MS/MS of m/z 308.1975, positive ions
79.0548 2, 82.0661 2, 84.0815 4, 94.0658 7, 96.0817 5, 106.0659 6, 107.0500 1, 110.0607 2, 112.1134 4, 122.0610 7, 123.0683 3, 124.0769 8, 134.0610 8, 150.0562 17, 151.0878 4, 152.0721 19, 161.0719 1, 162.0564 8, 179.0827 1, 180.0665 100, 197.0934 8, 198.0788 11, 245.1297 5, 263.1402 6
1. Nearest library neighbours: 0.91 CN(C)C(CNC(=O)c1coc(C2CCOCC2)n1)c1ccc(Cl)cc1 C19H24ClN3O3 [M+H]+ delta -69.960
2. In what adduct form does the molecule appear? [M+H]+
3. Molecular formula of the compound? C16H25N3O3
4. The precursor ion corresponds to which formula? C16H26N3O3+
5. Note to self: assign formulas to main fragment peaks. 180.0665 C9H10NO3+, 152.0721 C8H10NO2+, 150.0562 C8H8NO2+
6. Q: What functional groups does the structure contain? amide, tertiary amine
7. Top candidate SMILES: CN(C)C1(CNC(=O)c2coc(C3CCOCC3)n2)CCC1
8. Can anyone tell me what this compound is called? N-{[1-(dimethylamino)cyclobutyl]methyl}-2-(oxan-4-yl)-1,3-oxazole-4-carboxamide
9. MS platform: Bruker timsTOF Pro 2
10. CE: 40 eV
11. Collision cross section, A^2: 181.5
